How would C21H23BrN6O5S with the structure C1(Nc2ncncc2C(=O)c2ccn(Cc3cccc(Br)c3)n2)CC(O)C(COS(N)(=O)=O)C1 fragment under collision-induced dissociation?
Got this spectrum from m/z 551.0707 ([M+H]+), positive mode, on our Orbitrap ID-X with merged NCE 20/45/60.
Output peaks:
    95.0240  0.05 C4H3N2O+
    168.9647  1.00 C7H6Br+
    262.9814  0.06 C11H8BrN2O+
    280.9922  0.09
    340.0190  0.22 C15H11BrN5+
    358.0296  0.35 C15H13BrN5O+
    454.0866  0.14 C21H21BrN5O2+
    551.0704  0.11 C21H24BrN6O5S+
